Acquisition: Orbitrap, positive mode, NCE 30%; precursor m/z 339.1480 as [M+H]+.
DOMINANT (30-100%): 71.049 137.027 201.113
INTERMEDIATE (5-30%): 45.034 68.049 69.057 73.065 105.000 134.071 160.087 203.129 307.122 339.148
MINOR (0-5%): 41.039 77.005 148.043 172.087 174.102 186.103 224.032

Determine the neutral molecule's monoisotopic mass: 338.1413. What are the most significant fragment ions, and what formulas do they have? 201.113 C11H13N4+, 137.027 C4H9O3S+, 71.049 C4H7O+. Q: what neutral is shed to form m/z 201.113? C4H10O3S. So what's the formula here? C15H22N4O3S. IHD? 7. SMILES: COCCCS(=O)(=O)N1CCN(c2nccc(C)c2C#N)CC1.
